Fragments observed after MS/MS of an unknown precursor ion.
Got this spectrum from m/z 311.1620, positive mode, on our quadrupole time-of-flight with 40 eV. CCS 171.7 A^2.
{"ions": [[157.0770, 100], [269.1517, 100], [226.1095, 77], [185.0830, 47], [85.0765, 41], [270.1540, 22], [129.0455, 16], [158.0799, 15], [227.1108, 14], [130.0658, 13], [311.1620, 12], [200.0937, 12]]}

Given [M+H]+, one obtains M = 311.1620 - 1.0073 = 310.1547 Da.
Only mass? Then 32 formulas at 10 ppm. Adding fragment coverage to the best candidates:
C16H18N6O +1.7 ppm, 89%
C12H23FN2O6 +2.3 ppm, 61%
C15H22N2O5 +6.0 ppm, 53%
C9H23N6O4P +9.3 ppm, 82%
Chosen: C16H18N6O. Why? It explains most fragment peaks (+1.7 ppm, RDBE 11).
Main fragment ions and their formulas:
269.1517 C14H17N6+, loss of ketene (C2H2O)
226.1095 C12H12N5+, loss of C4H7NO
200.0937 C10H10N5+, loss of C6H9NO
185.0830 C10H9N4+, loss of C6H10N2O
85.0765 C4H9N2+, loss of C12H10N4O
Annotation: CC(=O)N1CCN(c2nn3c(C)nnc3c3ccccc23)CC1, C16H18N6O
